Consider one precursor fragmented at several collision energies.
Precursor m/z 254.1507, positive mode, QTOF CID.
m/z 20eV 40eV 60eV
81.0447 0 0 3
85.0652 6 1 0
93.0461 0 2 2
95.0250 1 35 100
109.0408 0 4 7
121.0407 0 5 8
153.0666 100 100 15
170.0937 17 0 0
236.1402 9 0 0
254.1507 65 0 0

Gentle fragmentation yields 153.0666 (C7H9N2O2+) as the main ion, while stronger fragmentation makes 95.0250 (C4H3N2O+) the main ion.
What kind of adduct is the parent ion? [M+H]+. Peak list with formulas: 170.0937 C7H12N3O2+; 153.0666 C7H9N2O2+; 95.0250 C4H3N2O+. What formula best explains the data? C12H19N3O3. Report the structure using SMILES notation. COCCn1ccc(C(=O)NCC2CCCO2)n1.
